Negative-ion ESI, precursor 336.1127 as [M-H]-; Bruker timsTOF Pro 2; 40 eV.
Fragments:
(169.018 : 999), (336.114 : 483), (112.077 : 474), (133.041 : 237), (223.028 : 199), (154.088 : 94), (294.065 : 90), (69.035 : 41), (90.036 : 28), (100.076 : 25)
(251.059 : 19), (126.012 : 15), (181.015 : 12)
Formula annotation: C16H20ClN3O3
What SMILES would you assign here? CC(C)N1CC(C(=O)Nc2ccc(C(N)=O)c(Cl)c2)CCC1=O
